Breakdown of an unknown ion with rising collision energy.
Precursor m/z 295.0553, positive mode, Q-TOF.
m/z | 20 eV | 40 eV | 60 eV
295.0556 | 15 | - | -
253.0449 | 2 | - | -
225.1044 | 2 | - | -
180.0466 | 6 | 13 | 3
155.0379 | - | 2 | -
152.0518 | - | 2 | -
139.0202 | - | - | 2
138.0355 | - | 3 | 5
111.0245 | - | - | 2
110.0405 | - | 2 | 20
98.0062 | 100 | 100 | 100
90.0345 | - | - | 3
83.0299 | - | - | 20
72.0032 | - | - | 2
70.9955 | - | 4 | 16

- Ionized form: [M+H]+
- Main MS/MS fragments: 180.0466 C9H7FNO2+; 110.0405 C6H5FN+; 98.0062 C4H4NS+
- Best-fit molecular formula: C13H11FN2O3S
- Top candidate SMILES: CC(=O)Nc1ccc(F)c(C(=O)OCc2cncs2)c1
